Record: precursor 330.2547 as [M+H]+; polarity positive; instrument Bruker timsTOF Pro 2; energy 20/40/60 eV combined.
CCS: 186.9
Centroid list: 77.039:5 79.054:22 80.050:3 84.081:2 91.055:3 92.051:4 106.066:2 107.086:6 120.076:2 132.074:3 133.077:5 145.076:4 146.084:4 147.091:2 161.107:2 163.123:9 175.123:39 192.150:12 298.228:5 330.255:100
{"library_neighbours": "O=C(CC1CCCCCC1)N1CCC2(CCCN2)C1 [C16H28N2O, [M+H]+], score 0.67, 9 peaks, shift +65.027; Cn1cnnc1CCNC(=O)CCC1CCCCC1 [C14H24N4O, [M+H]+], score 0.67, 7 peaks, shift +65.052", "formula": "C20H31N3O", "fragments": "298.228 C19H28N3+, 192.150 C11H18N3+, 175.123 C11H15N2+, 163.123 C10H15N2+, 133.077 C8H9N2+, 107.086 C8H11+, 79.054 C6H7+, 77.039 C6H5+", "neutral_losses": "CH4O (methanol) to 298.228", "smiles": "COC1CC2CC(NCc3ccc(N4CCCCC4)nc3)CC2C1", "name": "(3aR,5S,6aS)-5-methoxy-N-{[6-(piperidin-1-yl)pyridin-3-yl]methyl}-octahydropentalen-2-amine"}
